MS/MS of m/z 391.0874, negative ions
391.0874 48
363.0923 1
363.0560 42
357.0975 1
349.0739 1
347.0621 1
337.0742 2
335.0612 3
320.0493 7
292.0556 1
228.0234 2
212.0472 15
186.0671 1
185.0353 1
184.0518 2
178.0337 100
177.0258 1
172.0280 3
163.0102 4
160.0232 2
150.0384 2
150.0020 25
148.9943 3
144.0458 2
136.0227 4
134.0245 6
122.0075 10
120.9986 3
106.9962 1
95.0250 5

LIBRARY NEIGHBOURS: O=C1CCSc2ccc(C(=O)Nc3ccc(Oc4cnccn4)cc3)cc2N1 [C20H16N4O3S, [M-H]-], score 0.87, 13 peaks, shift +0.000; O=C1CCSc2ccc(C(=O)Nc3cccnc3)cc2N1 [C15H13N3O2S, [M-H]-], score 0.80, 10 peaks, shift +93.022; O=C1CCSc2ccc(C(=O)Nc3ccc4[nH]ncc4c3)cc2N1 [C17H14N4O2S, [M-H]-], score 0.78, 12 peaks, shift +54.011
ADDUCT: [M-H]-
FORMULA: C20H16N4O3S
FRAGMENTS: 363.0560 C18H11N4O3S-, 178.0337 C9H8NOS-, 150.0020 C7H4NOS-
GROUPS: amide, lactam, thioether, benzene ring
SMILES: O=C1CCSc2ccc(C(=O)Nc3cccc(Oc4cnccn4)c3)cc2N1
NAME: 4-oxo-N-[3-(pyrazin-2-yloxy)phenyl]-2,3,4,5-tetrahydro-1,5-benzothiazepine-7-carboxamide
INSTRUMENT: Bruker timsTOF Pro 2
COLLISION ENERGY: 40 eV
CCS: 202.5
